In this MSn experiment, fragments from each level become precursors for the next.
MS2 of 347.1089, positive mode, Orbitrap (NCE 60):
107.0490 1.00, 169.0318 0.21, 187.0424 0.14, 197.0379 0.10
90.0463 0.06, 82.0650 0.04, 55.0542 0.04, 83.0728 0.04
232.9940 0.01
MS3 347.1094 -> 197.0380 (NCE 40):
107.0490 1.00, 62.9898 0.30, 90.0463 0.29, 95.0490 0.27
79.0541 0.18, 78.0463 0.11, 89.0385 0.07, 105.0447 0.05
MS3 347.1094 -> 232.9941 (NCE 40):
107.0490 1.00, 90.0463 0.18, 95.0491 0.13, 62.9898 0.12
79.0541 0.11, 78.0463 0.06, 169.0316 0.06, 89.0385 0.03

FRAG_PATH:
C14H23N2O4S2+ -(C6H14N2)-> C8H9O4S2+
Q: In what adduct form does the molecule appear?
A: [M+H]+
Q: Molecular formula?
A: C14H22N2O4S2
Q: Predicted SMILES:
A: CNC1CCN(S(=O)(=O)c2cc(S(C)(=O)=O)ccc2C)CC1
